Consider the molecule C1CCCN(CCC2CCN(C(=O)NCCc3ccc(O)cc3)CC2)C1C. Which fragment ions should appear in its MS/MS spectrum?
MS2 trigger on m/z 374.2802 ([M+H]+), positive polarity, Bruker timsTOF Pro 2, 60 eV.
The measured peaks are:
Strong (>30%) | 112.1125 [C7H14N+]
Medium (5-30%) | 121.0650 [C8H9O+]	237.1969 [C14H25N2O+]
Weak (<5%) | 67.0545 [C5H7+]	84.0812 [C5H10N+]
